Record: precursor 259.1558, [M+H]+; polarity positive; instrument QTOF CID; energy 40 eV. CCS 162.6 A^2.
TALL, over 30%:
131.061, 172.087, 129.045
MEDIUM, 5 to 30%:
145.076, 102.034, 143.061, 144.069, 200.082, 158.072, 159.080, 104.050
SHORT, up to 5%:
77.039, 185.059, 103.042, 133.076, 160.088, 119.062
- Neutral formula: C14H18N4O
- Can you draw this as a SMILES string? CC(C)NC(=O)CN(C)c1cnc2ccccc2n1
- What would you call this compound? 2-[methyl(quinoxalin-2-yl)amino]-N-(propan-2-yl)acetamide
